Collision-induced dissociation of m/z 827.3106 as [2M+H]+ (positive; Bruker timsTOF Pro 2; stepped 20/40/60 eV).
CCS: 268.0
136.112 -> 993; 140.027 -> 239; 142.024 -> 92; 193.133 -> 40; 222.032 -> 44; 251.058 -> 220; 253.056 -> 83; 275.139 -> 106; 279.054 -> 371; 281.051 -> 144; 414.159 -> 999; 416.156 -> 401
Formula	C22H24ClN3O3
Smiles	c1c(C)cc(C)c(NC(=O)CNC(=O)C2CC(=O)N(c3ccccc3Cl)C2)c1C
